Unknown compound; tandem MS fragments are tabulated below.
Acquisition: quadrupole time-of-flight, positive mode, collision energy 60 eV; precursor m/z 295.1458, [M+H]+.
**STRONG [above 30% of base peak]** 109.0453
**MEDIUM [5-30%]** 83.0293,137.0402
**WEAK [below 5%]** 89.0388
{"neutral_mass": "294.1380", "precursor_ion": "C15H20FN2O3+", "fragments": "137.0402 C8H6FO+; 109.0453 C7H6F+; 89.0388 C7H5+", "diagnostic_ions": "109.0453 = fluorobenzyl", "formula": "C15H19FN2O3", "rdbe": "7", "groups": "carboxylic acid, amide, secondary amine, benzene ring, pyrrolidine, aryl fluoride", "smiles": "Cc1cc(C(=O)N2CCC(C)(NCC(=O)O)C2)ccc1F"}
